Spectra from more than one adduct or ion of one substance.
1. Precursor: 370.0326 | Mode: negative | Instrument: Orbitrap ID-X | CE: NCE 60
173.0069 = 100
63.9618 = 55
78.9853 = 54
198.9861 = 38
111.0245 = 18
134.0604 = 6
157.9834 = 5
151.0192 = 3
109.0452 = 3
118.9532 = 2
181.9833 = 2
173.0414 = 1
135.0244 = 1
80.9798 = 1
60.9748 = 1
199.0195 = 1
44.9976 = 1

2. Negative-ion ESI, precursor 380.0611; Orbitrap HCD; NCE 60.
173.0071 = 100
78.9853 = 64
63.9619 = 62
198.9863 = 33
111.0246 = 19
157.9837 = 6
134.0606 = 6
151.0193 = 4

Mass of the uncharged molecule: 335.0632 from 370.0326 as [M+Cl]-; 335.0629 from 380.0611 as [M+HCOO]-.
Question: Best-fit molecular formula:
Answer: C16H14FNO4S
Question: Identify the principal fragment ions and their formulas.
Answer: from the [M+Cl]- precursor, 134.0604 C8H8NO-; 78.9853 CH3O2S-; 63.9618 O2S-
Question: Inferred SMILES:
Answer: CC(=O)c1cccc(NC(=O)CS(=O)(=O)c2ccc(F)cc2)c1
